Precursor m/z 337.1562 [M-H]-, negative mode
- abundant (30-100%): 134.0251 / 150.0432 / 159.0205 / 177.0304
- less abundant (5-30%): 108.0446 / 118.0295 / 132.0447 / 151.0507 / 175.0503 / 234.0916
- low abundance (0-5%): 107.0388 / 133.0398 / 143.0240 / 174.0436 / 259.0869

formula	C20H22N2O3
groups	amide, methoxy, benzene ring
smiles	COc1ccc(C(N)=O)cc1NC(=O)CC1CCCc2ccccc21
instrument	Bruker timsTOF Pro 2
collision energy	60 eV
ccs	188.2
